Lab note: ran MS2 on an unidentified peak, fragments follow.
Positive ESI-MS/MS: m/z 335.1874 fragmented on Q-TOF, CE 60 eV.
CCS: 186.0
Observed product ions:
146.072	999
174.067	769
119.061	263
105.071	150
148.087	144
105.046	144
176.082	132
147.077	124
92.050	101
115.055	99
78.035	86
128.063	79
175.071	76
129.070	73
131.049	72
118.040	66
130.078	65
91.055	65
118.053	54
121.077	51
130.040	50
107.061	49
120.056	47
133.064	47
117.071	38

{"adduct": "[M+H]+", "formula": "C20H22N4O", "smiles": "Cc1ccccc1C1CCN(C(=O)c2cnc3c(c2)c(C)nn3C)C1"}
